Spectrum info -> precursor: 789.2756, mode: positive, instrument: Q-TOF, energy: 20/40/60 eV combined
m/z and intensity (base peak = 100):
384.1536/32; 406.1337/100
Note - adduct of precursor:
[2M+Na]+
What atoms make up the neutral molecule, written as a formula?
C21H19F2N3O2
